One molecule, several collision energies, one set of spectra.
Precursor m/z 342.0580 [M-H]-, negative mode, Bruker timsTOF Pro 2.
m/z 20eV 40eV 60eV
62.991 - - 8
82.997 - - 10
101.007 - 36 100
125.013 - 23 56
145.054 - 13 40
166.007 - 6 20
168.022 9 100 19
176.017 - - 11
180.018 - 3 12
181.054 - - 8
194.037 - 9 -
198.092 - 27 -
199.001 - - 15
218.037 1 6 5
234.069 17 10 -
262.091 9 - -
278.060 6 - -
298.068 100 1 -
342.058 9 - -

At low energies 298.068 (C14H17ClNO2S-) dominates the spectrum; 101.007 (C4H5OS-) does so at high energies.
- Formula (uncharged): C15H18ClNO4S
- SMILES: Cc1cc(Cl)ccc1C(=O)N1CCC(C(=O)O)(S(C)=O)CC1
